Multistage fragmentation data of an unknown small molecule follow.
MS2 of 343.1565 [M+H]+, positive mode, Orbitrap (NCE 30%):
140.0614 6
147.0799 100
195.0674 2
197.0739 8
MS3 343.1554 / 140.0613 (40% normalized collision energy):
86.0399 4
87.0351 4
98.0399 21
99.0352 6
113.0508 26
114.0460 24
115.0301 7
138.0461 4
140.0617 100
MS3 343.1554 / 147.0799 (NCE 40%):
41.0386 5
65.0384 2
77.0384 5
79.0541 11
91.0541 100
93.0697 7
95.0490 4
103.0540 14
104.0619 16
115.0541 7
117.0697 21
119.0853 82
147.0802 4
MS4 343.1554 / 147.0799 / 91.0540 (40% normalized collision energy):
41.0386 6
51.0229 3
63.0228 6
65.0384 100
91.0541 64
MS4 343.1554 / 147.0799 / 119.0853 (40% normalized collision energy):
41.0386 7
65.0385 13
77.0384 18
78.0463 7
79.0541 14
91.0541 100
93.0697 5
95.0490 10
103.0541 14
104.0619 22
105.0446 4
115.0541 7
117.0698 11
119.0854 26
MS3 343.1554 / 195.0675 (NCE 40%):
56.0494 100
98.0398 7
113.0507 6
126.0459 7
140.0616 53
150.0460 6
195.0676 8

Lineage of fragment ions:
C18H20FN4O2+, minus C12H13NO2 gives C6H7FN3+
C18H20FN4O2+, minus C8H9FN4O gives C10H11O+, minus C3H4O gives C7H7+
C18H20FN4O2+, minus C8H9FN4O gives C10H11O+, minus CO gives C9H11+
C18H20FN4O2+, minus C10H12O gives C8H8FN4O+
FORMULA: C18H19FN4O2
SMILES: Cc1cc(C)c(C(=O)N2CCN(c3ncc(F)cn3)C(=O)C2)c(C)c1
